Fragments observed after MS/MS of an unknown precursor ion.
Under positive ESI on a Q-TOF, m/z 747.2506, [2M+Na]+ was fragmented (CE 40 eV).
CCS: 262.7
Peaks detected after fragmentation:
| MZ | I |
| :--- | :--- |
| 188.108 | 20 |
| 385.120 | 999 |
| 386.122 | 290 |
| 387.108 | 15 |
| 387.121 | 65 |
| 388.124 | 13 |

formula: C18H22N2O4S
smiles: COc1ccc(C)cc1CN(C)C(=O)c1ccccc1NS(C)(=O)=O
